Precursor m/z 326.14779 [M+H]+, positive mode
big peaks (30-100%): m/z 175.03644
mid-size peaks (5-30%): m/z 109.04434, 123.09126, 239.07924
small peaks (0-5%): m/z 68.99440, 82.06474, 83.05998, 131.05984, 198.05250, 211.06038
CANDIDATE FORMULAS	C16H18F3N3O (+1.0 ppm), C15H23ClF3NO (-4.7 ppm), C12H25FN3O2PS (+4.9 ppm); 21 CHNOPSFCl formulas within 5 ppm
FORMULA	C16H18F3N3O
SMILES	Cc1nccn1CC1CN(Cc2ccc(OC(F)(F)F)cc2)C1
INSTRUMENT	Orbitrap ID-X
COLLISION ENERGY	60% (normalized)
